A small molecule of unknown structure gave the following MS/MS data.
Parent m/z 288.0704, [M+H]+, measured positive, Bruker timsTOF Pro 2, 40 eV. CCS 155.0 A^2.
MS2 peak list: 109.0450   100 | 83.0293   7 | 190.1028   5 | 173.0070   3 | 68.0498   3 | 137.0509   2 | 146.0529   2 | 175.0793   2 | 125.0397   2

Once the [M+H]+ adduct is accounted for, M = 288.0704 - 1.0073 = 287.0631 Da.
Elemental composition C12H14FNO4S (+1.3 ppm, RDBE 6), picked from 37 formulas within 10 ppm.
How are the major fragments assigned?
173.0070 C7H6FO2S+, loss of C5H9NO2
109.0450 C7H6F+, loss of C5H9NO4S; fluorobenzyl
Proposed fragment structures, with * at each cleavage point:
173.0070 *S(=O)(=O)c1ccc(F)cc1C
109.0450 *c1ccc(F)cc1C
Assigned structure Cc1cc(F)ccc1S(=O)(=O)N1CCC(C(=O)O)C1; molecular formula C12H14FNO4S.
Remember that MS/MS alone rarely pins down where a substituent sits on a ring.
